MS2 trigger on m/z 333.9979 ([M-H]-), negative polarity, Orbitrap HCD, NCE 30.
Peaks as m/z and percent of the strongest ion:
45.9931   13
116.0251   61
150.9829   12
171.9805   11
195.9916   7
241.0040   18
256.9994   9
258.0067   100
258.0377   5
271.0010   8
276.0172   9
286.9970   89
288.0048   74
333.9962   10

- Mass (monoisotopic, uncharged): 335.0057
- Determine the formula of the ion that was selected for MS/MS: C12H5ClN5O5-
- Formula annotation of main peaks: 288.0048 C12H5ClN4O3-, 286.9970 C12H4ClN4O3-, 258.0067 C12H5ClN3O2-, 241.0040 C12H4ClN3O-, 116.0251 C6H2N3-
- Formula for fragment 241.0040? C12H4ClN3O-
- Losses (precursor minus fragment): NO2 (a nitro radical) to 288.0048
- Which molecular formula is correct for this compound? C12H6ClN5O5
- RDB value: 12
- Please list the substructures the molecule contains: aniline nitrogen; nitro; benzene ring; aryl chloride
- SMILES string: n1onc2c([N+](=O)[O-])c(Nc3ccc(Cl)c([N+](=O)[O-])c3)ccc12
- Name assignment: HIF-2alpha-IN-3
